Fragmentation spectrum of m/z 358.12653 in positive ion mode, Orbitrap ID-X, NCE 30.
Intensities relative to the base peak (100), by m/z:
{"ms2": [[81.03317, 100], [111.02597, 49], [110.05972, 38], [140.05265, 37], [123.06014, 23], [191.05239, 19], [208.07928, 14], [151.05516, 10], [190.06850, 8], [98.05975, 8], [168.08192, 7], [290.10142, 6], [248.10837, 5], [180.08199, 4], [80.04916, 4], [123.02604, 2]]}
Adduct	[M+H]+
Neutral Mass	357.1199
Precursor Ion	C20H21FNO2S+
Fragments	111.02597 C6H7S+; 110.05972 C6H8NO+; 81.03317 C5H5O+
Formula	C20H20FNO2S
Rdbe	11
Smiles	O=C(CCc1ccccc1F)N(CCc1cccs1)Cc1ccoc1
